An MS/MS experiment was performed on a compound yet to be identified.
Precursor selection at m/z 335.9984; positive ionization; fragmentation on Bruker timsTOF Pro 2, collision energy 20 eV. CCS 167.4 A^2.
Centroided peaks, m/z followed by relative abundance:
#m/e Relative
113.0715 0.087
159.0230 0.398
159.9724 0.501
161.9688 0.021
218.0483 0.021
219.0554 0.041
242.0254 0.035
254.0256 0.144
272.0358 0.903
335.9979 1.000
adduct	[M+H]+
formula	C11H11Cl2N3O3S
smiles	Cn1c(CO)cnc1S(=O)(=O)Cc1ncc(Cl)cc1Cl
name	{2-[(3,5-dichloropyridin-2-yl)methanesulfonyl]-1-methyl-1H-imidazol-5-yl}methanol
